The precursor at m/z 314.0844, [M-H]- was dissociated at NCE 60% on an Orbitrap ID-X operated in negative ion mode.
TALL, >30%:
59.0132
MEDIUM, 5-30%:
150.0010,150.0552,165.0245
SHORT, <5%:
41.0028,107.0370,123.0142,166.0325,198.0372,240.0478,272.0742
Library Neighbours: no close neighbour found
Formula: C17H17NO3S
Fragments: 198.0372 C12H8NS-; 165.0245 C8H7NOS-; 150.0010 C7H4NOS-; 59.0132 C2H3O2-
Diagnostic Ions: 59.0132 = acetate or sugar cross-ring ion
Smiles: c1(NC(C)=O)ccc(Sc2ccccc2COC(C)=O)cc1
